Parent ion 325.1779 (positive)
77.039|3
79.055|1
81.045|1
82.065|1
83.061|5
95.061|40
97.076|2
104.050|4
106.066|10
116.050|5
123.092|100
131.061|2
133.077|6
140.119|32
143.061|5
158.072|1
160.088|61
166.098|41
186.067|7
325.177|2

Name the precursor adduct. [M+H]+. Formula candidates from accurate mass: C14H29O6P (+1.4 ppm), C17H20N6O (+2.4 ppm), C9H24N8O3S (+4.4 ppm), C15H30FO2PS (+5.6 ppm), C16H27F3OS (-8.8 ppm); 35 CHNOPSFCl formulas within 10 ppm. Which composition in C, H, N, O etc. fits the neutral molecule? C17H20N6O. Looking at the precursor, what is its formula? C17H21N6O+. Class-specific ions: 77.039 = phenyl. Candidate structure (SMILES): Cc1cc(CC(C)NC(=O)Nc2cnn(-c3ccccc3)c2)n[nH]1. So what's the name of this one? 3-[1-(5-methyl-1H-pyrazol-3-yl)propan-2-yl]-1-(1-phenyl-1H-pyrazol-4-yl)urea. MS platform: Bruker timsTOF Pro 2. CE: 20/40/60 eV combined. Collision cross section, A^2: 184.9.
